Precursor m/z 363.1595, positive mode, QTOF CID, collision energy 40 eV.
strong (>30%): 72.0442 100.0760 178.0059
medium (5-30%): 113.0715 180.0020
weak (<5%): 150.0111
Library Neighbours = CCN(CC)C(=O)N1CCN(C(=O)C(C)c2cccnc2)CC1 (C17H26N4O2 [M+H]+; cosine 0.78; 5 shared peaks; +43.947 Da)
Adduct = [M+H]+
Candidate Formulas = C11H25F3N6S2 (-3.3 ppm), C18H23ClN4O2 (+3.5 ppm), C13H21ClF2N8 (-6.5 ppm), C12H23F4N4O2P (+7.6 ppm), C19H26N2OS2 (+9.9 ppm); 84 CHNOPSFCl formulas within 10 ppm
Formula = C18H23ClN4O2
Groups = amide, urea, benzene ring, indole, piperazine, aryl chloride
Smiles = CCN(CC)C(=O)N1CCN(C(=O)c2cc3cc(Cl)ccc3[nH]2)CC1
